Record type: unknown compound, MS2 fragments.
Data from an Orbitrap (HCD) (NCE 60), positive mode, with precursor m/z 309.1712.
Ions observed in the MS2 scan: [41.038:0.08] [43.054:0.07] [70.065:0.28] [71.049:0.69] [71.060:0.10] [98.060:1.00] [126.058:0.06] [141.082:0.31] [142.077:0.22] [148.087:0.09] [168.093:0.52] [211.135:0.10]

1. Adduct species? [M+H]+
2. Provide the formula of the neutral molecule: C15H21FN4O2
3. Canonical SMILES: CCc1ncnc(N2CCN(C(=O)C3CCCO3)CC2)c1F
